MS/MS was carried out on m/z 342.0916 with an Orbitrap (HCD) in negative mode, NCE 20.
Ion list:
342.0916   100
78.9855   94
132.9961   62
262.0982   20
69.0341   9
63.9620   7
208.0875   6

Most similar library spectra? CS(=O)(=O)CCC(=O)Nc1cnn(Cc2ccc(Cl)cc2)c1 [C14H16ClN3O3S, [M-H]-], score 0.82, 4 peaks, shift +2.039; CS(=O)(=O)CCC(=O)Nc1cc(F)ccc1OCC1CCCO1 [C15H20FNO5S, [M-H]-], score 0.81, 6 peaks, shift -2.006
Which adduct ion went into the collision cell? [M-H]-
Formula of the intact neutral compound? C17H17N3O3S
Give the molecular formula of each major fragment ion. 262.0982 C16H12N3O-; 132.9961 C4H5O3S-; 78.9855 CH3O2S-
SMILES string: CS(=O)(=O)CCC(=O)Nc1ccc(-n2cnc3ccccc32)cc1
